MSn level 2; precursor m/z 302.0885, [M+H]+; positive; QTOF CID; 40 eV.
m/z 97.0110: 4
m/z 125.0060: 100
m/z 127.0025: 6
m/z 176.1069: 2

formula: C13H19NO3S2
fragments: 125.0060 C6H5OS+; 97.0110 C5H5S+
rdbe: 5
smiles: CCS(=O)(=O)C1CCN(C(=O)c2ccc(C)s2)CC1
